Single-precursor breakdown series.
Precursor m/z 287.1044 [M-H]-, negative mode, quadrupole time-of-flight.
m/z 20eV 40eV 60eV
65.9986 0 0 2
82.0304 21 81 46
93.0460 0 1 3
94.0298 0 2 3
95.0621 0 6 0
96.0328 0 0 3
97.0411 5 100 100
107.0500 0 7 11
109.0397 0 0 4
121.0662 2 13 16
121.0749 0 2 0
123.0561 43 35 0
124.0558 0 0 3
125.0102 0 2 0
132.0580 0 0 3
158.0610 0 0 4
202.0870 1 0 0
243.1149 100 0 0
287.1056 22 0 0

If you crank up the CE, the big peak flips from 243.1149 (C14H15N2O2-) to 97.0411 (C4H5N2O-).
1. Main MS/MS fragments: 243.1149 C14H15N2O2-, 123.0561 C6H7N2O-, 121.0662 C8H9O-, 107.0500 C7H7O-, 97.0411 C4H5N2O-, 82.0304 C4H4NO-
2. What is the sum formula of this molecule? C15H16N2O4
3. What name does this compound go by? 2-[(7-methyl-2,3,4,5-tetrahydro-1,4-benzoxazepin-4-yl)methyl]-1,3-oxazole-4-carboxylic acid
4. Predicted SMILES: Cc1ccc2c(c1)CN(Cc1nc(C(=O)O)co1)CCO2
